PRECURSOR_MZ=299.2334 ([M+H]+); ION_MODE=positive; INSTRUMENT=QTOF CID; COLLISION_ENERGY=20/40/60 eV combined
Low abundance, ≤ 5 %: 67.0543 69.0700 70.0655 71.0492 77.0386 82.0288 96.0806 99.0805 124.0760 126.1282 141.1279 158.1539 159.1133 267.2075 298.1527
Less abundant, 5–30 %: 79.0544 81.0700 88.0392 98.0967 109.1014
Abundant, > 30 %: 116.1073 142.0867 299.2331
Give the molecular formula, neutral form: C16H30N2O3
Contained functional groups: alcohol, methoxy, urea, piperidine
Molecular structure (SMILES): CCC1(CC)C(NC(=O)N2CCCC(CO)C2)CC1OC
